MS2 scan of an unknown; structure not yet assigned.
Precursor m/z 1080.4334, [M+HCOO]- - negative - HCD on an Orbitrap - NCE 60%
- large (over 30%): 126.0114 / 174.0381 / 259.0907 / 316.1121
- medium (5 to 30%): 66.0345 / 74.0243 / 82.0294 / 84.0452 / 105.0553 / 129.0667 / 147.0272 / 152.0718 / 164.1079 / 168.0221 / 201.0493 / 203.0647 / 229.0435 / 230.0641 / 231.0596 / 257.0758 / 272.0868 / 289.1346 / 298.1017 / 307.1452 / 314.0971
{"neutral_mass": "1035.4331", "precursor_ion": "C56H67ClN7O11S-", "fragments": "316.1121 C16H18N3O2S-; 298.1017 C16H16N3OS-; 259.0907 C14H15N2OS-; 126.0114 C6H5ClN-; 66.0345 C4H4N-", "formula": "C55H66ClN7O9S", "rdbe": "26", "name": "MZP-54", "smiles": "CC(=O)N1c2ccc(-c3ccc(C(=O)NCCOCCOCCOCC(=O)NC(C(=O)N4CC(O)CC4C(=O)NCc4ccc(-c5scnc5C)cc4)C(C)(C)C)cc3)cc2C(Nc2ccc(Cl)cc2)CC1C"}
